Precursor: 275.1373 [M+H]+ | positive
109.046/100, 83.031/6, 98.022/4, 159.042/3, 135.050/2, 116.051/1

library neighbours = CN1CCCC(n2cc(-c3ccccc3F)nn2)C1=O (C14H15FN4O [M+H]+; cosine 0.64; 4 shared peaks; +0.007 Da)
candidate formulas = C15H21ClF2 (+0.1 ppm), C10H18F4N2O2 (-1.5 ppm), C13H17F3N2O (+2.6 ppm), C11H22F3O2P (-3.4 ppm), C7H19FN4O6 (+4.2 ppm); 20 CHNOPSFCl formulas within 10 ppm
formula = C13H17F3N2O
fragments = 159.042 C8H6F3+; 98.022 C2H3F3N+
groups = urea, benzene ring, trifluoromethyl
name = 3-(butan-2-yl)-1-(2,2,2-trifluoro-1-phenylethyl)urea
smiles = CCC(C)NC(=O)NC(c1ccccc1)C(F)(F)F
instrument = Bruker timsTOF Pro 2
collision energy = 60 eV
ccs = 156.4
